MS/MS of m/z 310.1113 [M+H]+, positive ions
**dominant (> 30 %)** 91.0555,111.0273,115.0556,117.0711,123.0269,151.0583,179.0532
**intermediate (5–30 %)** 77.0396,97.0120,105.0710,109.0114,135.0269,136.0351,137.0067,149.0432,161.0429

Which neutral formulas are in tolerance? C8H19N7O2S2 (-0.5 ppm), C15H19NO4S (+1.8 ppm), C16H20FNS2 (+6.2 ppm); 42 CHNOPSFCl formulas within 10 ppm
Provide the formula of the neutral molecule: C15H19NO4S
Deduced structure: CC1CCc2c(C(=O)N3CCOC(C(=O)O)C3)csc2C1
Instrument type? Bruker timsTOF Pro 2
CE: 60 eV
Collision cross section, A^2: 169.2
